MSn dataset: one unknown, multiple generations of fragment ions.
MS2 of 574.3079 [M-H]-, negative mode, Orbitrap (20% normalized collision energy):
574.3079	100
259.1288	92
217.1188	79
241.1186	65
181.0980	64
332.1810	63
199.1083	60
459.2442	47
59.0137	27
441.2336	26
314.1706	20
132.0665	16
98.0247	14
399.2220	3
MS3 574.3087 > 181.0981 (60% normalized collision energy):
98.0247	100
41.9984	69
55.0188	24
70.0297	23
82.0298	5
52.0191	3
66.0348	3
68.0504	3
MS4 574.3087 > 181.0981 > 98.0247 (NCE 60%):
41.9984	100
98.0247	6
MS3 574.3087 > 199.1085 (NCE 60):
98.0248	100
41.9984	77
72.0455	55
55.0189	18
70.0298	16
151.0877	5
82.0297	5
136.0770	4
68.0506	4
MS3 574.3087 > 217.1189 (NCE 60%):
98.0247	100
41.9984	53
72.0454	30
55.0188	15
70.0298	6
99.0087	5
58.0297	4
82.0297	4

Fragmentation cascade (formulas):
C25H44N5O10- -(C16H31N3O8)-> C9H13N2O2- -(C5H9N)-> C4H4NO2-
C25H44N5O10- -(C16H29N3O7)-> C9H15N2O3-
C25H44N5O10- -(C16H27N3O6)-> C9H17N2O4-
Write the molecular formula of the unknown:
C25H45N5O10
Classification:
Lipids and lipid-like molecules > Fatty Acyls > Fatty amides
Resolved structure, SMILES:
CC(=O)N(O)CCCCCNC(=O)CCC(=O)N(O)CCCCCNC(=O)CCC(=O)N(O)CCCCC(=O)O
So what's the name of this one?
MFO-1
